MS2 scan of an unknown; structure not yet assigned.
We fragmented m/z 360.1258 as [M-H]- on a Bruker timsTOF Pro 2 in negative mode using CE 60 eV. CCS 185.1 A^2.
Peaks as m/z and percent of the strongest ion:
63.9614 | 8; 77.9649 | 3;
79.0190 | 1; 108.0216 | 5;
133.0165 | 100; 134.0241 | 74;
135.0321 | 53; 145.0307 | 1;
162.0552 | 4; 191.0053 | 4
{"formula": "C19H23NO4S", "rdbe": "9", "smiles": "CCOc1ccc2c(c1)C(NS(=O)(=O)Cc1cccc(C)c1)CCO2", "name": "N-(6-ethoxy-3,4-dihydro-2H-1-benzopyran-4-yl)-1-(3-methylphenyl)methanesulfonamide"}
